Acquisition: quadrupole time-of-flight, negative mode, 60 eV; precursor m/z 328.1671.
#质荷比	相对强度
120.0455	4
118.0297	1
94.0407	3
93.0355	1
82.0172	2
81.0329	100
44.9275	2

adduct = [M-H]-
neutral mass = 329.1739
candidate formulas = C9H25FN7O3P (+1.0 ppm), C18H23N3O3 (+1.3 ppm), C10H27N5O5S (+3.3 ppm), C13H23F4N3O2 (+5.3 ppm), C11H28FN5OS2 (+7.4 ppm); 35 CHNOPSFCl formulas within 10 ppm
formula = C18H23N3O3
name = 1-hydroxy-N-{1-[(4-methoxyphenyl)methyl]-1H-pyrazol-3-yl}cyclohexane-1-carboxamide
smiles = COc1ccc(Cn2ccc(NC(=O)C3(O)CCCCC3)n2)cc1
